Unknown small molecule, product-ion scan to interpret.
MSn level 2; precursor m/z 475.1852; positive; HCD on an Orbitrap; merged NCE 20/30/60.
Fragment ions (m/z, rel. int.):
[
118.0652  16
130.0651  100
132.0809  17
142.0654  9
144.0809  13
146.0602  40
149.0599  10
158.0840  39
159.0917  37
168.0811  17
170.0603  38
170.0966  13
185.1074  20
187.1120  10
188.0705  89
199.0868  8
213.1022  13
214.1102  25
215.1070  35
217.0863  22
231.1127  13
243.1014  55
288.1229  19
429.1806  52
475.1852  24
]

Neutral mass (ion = [M+H]+): 475.1852 - 1.0073 = 474.1779 Da.
Tolerance 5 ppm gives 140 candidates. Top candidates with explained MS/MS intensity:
C21H27N6O5P -0.3 ppm, 100%
C22H26F4N2O5 +0.3 ppm, 100%
C22H27ClN6O4 -0.6 ppm, 100%
C27H26N2O6 -2.5 ppm, 100%
Tied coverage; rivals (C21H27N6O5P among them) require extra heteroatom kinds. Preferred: C27H26N2O6, -2.5 ppm, RDBE 16.
Fragment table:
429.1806 C26H25N2O4+, loss of formic acid (or H2O + CO) (CH2O2)
243.1014 C15H15O3+, loss of C12H12N2O3
188.0705 C11H10NO2+, loss of C16H17NO4
158.0840 C10H10N2+, loss of C17H17O6
130.0651 C9H8N+, loss of C18H19NO6; indolylmethyl (quinolinium)
Likely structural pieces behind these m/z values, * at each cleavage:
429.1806 *C(Cc1c[nH]c2ccccc12)NC(=O)C(C)Oc1ccc2c3c(c(=O)oc2c1)CCCC3
243.1014 *C(C)Oc1ccc2c3c(c(=O)oc2c1)CCCC3
188.0705 *C(Cc1c[nH]c2ccccc12)C(=O)O
158.0840 *NC(*)Cc1c[nH]c2ccccc12
State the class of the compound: Carboxylic acids and derivatives
Correct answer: CC(Oc1ccc2c3c(c(=O)oc2c1)CCCC3)C(=O)NC(Cc1c[nH]c2ccccc12)C(=O)O with formula C27H26N2O6
